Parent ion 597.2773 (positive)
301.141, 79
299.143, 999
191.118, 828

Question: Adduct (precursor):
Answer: [2M+H]+
Question: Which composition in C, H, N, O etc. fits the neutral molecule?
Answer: C14H22N2O3S
Question: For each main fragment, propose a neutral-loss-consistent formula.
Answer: 191.118 C11H15N2O+
Question: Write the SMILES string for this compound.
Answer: CCC(Nc1ccc(CS(=O)(=O)C(C)C)cc1)C(N)=O
Question: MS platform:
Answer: Bruker timsTOF Pro 2
Question: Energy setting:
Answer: 20 eV
Question: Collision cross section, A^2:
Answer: 227.7
